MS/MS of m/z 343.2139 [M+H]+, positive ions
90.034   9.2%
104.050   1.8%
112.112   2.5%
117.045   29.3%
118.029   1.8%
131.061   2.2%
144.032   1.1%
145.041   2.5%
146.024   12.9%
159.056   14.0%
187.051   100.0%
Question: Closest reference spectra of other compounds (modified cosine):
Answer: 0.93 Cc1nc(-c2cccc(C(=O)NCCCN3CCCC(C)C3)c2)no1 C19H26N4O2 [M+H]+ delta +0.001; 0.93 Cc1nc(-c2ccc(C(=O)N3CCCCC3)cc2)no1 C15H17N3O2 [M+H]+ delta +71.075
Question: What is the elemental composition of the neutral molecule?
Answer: C19H26N4O2
Question: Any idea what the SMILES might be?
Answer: C1CC(C)CN(CCCNC(=O)c2ccc(-c3noc(C)n3)cc2)C1
Question: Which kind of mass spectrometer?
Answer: Bruker timsTOF Pro 2
Question: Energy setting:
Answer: 60 eV
Question: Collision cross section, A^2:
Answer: 189.9
